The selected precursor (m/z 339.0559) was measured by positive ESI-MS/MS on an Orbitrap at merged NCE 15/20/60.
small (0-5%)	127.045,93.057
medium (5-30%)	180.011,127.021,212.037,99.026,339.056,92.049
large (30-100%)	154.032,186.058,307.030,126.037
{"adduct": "[M+H]+", "formula": "C15H15ClN2O3S", "smiles": "COC(=O)c1c(NC(=O)Nc2cccc(Cl)c2)sc(C)c1C", "name": "methyl 2-{[(3-chloroanilino)carbonyl]amino}-4,5-dimethyl-3-thiophenecarboxylate"}
